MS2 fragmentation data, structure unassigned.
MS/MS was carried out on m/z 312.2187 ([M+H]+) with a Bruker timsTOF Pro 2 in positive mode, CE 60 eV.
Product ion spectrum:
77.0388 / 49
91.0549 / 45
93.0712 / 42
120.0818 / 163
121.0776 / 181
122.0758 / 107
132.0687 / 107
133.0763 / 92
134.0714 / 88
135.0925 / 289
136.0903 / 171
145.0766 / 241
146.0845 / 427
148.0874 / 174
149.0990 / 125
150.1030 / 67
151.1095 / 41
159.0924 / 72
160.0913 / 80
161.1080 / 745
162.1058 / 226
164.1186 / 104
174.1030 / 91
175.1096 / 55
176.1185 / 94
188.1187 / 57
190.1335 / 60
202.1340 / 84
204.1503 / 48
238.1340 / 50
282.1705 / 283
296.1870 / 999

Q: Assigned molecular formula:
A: C18H25N5
Q: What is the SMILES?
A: Cc1nccc(C2CCCN(c3cc(C(C)(C)C)ncn3)C2)n1
